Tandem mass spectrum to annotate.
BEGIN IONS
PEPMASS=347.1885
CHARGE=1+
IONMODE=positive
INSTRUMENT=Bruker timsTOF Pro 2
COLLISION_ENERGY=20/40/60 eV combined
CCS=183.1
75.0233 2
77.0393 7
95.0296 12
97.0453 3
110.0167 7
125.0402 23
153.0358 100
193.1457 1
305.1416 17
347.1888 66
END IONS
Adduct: [M+H]+
Which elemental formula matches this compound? C18H23FN4O2
What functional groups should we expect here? amide, methoxy, benzene ring, piperidine, aryl fluoride
SMILES: C(=O)(c1ccc(F)c(OC)c1)N1CCC(c2nncn2C(C)C)CC1
